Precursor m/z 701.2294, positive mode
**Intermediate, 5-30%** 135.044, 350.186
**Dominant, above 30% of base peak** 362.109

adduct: [2M+Na]+
formula: C16H16F3N3O2
name: N-cyclobutyl-7-methyl-4-oxo-N-(2,2,2-trifluoroethyl)-4H-pyrido[1,2-a]pyrimidine-3-carboxamide
smiles: Cc1ccc2ncc(C(=O)N(CC(F)(F)F)C3CCC3)c(=O)n2c1
instrument: Bruker timsTOF Pro 2
collision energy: 20/40/60 eV combined
ccs: 254.9
